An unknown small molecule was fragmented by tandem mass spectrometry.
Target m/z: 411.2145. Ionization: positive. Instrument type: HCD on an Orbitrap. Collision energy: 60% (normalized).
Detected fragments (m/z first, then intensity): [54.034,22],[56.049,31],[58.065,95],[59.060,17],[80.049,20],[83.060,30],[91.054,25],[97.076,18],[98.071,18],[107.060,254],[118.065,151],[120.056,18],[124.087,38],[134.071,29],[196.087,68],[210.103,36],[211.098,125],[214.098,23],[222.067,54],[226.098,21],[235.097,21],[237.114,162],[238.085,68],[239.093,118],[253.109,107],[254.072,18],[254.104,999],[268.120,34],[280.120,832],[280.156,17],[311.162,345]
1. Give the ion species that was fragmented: [M+H]+
2. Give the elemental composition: C21H26N6O3
3. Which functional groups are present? amide; aniline nitrogen; carbamate; benzene ring; imidazole
4. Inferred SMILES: CN(CCNc1ccc2ncc(-c3ccc(C(N)=O)cc3)n2n1)C(=O)OC(C)(C)C
